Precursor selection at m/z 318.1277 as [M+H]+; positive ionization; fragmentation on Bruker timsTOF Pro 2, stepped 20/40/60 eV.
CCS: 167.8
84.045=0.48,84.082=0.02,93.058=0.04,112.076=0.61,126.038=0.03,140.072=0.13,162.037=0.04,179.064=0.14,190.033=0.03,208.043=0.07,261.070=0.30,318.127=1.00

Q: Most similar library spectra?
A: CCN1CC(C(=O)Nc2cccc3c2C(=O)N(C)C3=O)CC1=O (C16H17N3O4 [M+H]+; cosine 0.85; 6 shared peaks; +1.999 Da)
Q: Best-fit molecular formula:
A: C16H19N3O2S
Q: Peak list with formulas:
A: 261.070 C13H13N2O2S+, 179.064 C9H11N2S+, 140.072 C7H10NO2+, 112.076 C6H10NO+, 84.045 C4H6NO+
Q: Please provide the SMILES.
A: C(C)N1CC(C(=O)Nc2ccccc2SCCC#N)CC1=O
